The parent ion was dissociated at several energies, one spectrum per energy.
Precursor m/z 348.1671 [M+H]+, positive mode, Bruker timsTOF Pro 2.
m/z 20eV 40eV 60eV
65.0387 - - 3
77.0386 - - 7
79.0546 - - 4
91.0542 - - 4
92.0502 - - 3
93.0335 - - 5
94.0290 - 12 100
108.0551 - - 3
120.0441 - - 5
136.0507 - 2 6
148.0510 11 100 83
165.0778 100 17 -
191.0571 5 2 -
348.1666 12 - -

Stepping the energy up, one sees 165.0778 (C7H9N4O+) lose its lead to 94.0290 (C5H4NO+).
{"formula": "C16H21N5O4", "smiles": "O=C(NCc1nc(-c2ccco2)n[nH]1)NC1CC(O)C12CCOCC2"}
